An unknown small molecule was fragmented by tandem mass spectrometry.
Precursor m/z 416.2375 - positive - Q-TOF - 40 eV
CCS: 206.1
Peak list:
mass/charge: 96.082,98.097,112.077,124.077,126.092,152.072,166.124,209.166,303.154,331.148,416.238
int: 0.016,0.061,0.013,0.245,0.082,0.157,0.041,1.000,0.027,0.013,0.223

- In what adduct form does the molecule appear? [M+H]+
- Exact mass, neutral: 415.2293
- Ion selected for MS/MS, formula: C23H34N3O2S+
- Assign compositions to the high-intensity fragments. 209.166 C12H21N2O+, 152.072 C8H10NO2+, 124.077 C7H10NO+
- Formula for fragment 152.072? C8H10NO2+
- Single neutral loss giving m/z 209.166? C11H13NOS
- Write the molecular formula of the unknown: C23H33N3O2S
- Rings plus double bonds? 9
- What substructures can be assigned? amide; tertiary amine; thioether; benzene ring; piperidine
- Structure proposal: CC1CCN(C(=O)CN2CCC(C(=O)N3CCCCC3)CC2)c2ccccc2S1
